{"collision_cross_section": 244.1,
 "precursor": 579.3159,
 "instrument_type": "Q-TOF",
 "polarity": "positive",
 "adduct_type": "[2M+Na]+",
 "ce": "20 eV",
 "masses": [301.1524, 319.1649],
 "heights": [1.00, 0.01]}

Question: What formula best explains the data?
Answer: C15H22N2O3
Question: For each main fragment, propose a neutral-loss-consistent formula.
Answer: 301.1524 C15H22N2NaO3+
